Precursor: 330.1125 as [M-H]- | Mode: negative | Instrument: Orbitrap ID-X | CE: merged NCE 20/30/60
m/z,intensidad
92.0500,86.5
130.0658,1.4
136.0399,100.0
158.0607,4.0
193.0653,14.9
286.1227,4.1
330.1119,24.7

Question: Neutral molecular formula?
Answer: C21H17NO3
Question: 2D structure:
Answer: CC(=CC(=O)Nc1ccccc1C(=O)O)c1ccc2ccccc2c1
